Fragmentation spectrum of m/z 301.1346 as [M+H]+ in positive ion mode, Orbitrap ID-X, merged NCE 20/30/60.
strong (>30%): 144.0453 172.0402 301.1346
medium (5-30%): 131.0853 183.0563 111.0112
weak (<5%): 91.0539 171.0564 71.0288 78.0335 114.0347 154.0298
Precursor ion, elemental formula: C17H18FN2O2+. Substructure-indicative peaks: 91.0539 = benzyl/tropylium. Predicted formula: C17H17FN2O2. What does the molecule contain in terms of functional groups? amide; methoxy; benzene ring; pyridine; pyrrolidine; aryl fluoride. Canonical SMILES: COc1cnc(C(=O)N2CCC(c3ccccc3)C2)c(F)c1.
